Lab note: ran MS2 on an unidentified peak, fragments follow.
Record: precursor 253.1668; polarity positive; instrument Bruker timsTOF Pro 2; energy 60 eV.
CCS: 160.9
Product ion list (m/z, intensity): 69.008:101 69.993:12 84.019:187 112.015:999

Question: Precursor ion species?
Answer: [M+H]+
Question: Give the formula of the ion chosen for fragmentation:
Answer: C12H21N4O2+
Question: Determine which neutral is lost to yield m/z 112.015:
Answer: C9H19N
Question: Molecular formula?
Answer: C12H20N4O2
Question: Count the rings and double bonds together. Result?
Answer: 5
Question: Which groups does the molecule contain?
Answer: amide, pyrrolidine
Question: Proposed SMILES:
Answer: [nH]1[nH]c(C(=O)N2CCC(C(CC)CC)C2)nc1=O
